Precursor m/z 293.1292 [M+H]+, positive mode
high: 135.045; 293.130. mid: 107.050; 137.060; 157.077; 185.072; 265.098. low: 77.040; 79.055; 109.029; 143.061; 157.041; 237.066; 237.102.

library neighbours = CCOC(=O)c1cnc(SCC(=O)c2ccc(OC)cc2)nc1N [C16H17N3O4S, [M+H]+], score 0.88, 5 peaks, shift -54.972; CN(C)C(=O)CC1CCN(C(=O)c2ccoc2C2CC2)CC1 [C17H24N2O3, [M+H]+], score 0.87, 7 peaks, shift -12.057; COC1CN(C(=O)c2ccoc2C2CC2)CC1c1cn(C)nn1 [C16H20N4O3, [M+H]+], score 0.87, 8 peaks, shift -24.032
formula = C18H16N2O2
fragments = 265.098 C16H13N2O2+; 185.072 C11H9N2O+; 137.060 C8H9O2+; 135.045 C8H7O2+; 107.050 C7H7O+
smiles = N#Cc1cccc2c1CCCN2C(=O)c1ccoc1C1CC1
instrument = Bruker timsTOF Pro 2
collision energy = 20 eV
ccs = 169.0
